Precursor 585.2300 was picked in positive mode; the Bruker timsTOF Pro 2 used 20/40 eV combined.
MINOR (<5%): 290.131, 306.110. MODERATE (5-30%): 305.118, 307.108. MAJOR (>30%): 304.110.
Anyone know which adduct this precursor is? [2M+Na]+. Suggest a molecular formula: C13H19N3O2S.
